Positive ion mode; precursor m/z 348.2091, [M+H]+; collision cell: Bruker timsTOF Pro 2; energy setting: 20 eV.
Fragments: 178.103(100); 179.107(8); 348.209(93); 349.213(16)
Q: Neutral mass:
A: 347.2009
Q: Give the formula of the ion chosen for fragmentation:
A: C19H27FN3O2+
Q: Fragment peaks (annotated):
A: 178.103 C11H13FN+
Q: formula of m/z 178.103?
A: C11H13FN+
Q: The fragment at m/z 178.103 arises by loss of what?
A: C8H14N2O2
Q: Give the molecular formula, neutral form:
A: C19H26FN3O2
Q: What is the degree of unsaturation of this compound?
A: 8
Q: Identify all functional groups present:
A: amide; aniline nitrogen; benzene ring; piperidine; aryl fluoride
Q: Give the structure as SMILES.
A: CC(=O)N1CCC(NC(=O)CN2CCCc3c(C)ccc(F)c32)CC1
Q: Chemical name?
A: N-(1-acetylpiperidin-4-yl)-2-(8-fluoro-5-methyl-1,2,3,4-tetrahydroquinolin-1-yl)acetamide
